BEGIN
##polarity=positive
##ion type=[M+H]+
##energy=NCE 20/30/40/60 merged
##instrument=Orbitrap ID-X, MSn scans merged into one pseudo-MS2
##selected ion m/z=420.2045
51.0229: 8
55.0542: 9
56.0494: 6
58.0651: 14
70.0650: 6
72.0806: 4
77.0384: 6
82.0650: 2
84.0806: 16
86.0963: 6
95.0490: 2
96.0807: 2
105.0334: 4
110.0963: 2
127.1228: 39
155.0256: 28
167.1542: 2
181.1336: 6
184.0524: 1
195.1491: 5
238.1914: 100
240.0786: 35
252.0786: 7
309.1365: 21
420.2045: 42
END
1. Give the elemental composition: C22H30ClN3O3
2. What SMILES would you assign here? COc1ccc(CC(=O)N2CCCN(C3CCN(CC4CC4)C3=O)CC2)cc1Cl
3. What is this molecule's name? 3-{4-[2-(3-CHLORO-4-METHOXYPHENYL)ACETYL]-1,4-DIAZEPAN-1-YL}-1-(CYCLOPROPYLMETHYL)PYRROLIDIN-2-ONE
